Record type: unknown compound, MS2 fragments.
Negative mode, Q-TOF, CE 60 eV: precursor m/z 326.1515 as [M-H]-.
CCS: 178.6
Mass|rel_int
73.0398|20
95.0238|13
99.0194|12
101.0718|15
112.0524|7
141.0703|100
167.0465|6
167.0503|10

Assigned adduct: [M-H]-. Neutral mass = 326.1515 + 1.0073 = 327.1588 Da.
Against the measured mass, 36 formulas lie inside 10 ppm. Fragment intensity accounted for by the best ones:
C11H21N9OS -0.6 ppm, 94%
C9H23FN7O3P +1.1 ppm, 97%
C18H21N3O3 +1.5 ppm, 100%
C11H18FN9O2 +6.2 ppm, 100%
C14H17N9O +9.7 ppm, 97%
Fragment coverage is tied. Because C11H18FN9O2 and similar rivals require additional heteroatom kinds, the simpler C18H21N3O3 is chosen (+1.5 ppm; RDBE 10).
How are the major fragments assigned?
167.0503 C12H7O-, loss of C6H13N3O2
167.0465 C7H7N2O3-, loss of C11H13N
141.0703 C11H9-, loss of C7H11N3O3
112.0524 C4H6N3O-, loss of C14H14O2
101.0718 C4H9N2O-, loss of C14H11NO2
99.0194 C3H3N2O2-, loss of C15H17NO
95.0238 C4H3N2O-, loss of C14H17NO2
73.0398 C2H5N2O-, loss of C16H15NO2
Structural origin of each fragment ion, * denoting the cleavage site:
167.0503 *C(=O)Cc1cccc2ccccc12
167.0465 *C(=O)CN(CC)C(=O)CNC(*)=O
141.0703 *Cc1cccc2ccccc12
101.0718 *N(CC)CC(N)=O
Compound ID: N-(carbamoylmethyl)-N-ethyl-2-[2-(naphthalen-1-yl)acetamido]acetamide; molecular formula C18H21N3O3; SMILES CCN(CC(N)=O)C(=O)CNC(=O)Cc1cccc2ccccc12
